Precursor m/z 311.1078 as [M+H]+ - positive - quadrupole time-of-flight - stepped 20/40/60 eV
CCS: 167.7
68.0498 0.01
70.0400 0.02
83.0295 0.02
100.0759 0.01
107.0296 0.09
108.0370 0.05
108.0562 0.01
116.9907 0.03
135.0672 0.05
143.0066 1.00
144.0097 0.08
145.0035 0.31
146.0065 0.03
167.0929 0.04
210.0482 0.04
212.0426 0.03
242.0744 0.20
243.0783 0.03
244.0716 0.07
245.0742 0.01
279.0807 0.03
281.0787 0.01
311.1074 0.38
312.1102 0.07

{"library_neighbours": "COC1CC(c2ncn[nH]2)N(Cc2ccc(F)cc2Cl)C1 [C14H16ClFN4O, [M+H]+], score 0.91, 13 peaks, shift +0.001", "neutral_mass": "310.0997", "candidate_formulas": "C19H15FO3 (0.0 ppm), C14H16ClFN4O (+2.8 ppm), C14H18N2O4S (+5.8 ppm), C13H20ClFO5 (+7.1 ppm); 53 CHNOPSFCl formulas within 10 ppm", "formula": "C14H16ClFN4O", "groups": "methoxy; tertiary amine; benzene ring; pyrrolidine; aryl fluoride; aryl chloride", "smiles": "COC1CC(c2ncn[nH]2)N(Cc2ccc(F)c(Cl)c2)C1"}
